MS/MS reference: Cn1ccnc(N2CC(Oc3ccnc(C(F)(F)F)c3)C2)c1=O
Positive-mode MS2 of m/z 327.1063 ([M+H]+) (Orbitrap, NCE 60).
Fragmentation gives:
42.0338 5
69.0446 3
80.0494 3
81.0447 3
83.0603 16
110.0713 6
111.0552 55
127.0502 5
138.0662 100
150.0663 9
164.0820 7
182.0414 3
